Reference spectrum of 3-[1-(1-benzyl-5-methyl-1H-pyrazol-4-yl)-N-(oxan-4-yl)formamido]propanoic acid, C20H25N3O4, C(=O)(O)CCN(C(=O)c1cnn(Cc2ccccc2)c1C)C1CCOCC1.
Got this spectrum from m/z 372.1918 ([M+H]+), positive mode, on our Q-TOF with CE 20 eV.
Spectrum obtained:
over 30% | 199.087
5 to 30% | 91.055 264.160 372.193
up to 5% | 173.107
CCS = 192.4
